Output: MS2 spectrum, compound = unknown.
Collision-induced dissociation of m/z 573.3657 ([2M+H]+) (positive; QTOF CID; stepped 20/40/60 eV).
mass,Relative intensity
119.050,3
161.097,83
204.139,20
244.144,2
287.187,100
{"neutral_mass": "286.1794", "precursor_ion": "C32H45N8O2+", "fragments": "287.187 C16H23N4O+; 204.139 C13H18NO+; 161.097 C11H13O+", "formula": "C16H22N4O", "rdbe": "8", "groups": "tertiary amine; benzene ring", "smiles": "CN(Cc1cccc2c1OC(C)(C)C2)Cc1nncn1C"}
